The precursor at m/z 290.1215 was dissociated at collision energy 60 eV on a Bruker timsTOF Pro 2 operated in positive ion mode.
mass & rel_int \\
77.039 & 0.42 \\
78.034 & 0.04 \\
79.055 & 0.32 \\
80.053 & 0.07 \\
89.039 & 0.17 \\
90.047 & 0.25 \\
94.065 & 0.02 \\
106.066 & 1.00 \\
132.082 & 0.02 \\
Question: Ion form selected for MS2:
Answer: [M+H]+
Question: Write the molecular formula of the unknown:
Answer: C16H19NO2S
Question: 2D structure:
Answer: CC(C)Nc1cccc(CS(=O)(=O)c2ccccc2)c1
